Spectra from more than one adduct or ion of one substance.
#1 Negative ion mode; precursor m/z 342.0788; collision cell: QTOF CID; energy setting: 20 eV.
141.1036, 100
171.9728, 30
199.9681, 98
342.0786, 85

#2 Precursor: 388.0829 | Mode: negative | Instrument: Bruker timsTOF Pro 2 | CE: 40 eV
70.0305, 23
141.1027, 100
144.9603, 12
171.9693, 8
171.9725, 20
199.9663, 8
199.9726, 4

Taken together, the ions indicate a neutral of 343.0861 from 342.0788 as [M-H]-; 343.0847 from 388.0829 as [M+HCOO]-.
formula: C15H19Cl2N3O2
fragments: from the [M+HCOO]- precursor, 199.9663 C8H4Cl2NO-, 171.9725 C7H4Cl2N-, 144.9603 C6H3Cl2-, 141.1027 C7H13N2O-, 70.0305 C3H4NO-
smiles: CC(C)N1CCN(C(=O)NCc2ccc(Cl)c(Cl)c2)CC1=O
